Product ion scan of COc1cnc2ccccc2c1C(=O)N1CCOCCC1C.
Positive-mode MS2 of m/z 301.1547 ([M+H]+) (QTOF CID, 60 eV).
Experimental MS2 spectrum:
70.0286:3 89.0384:3 90.0465:5 117.0577:100 128.0502:3 129.0574:5 130.0649:12 143.0367:3 144.0450:9 145.0525:45 158.0604:27 160.0764:37 161.0468:3 170.0599:3 172.0402:3 172.0757:3
Ion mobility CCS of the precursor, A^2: 168.0
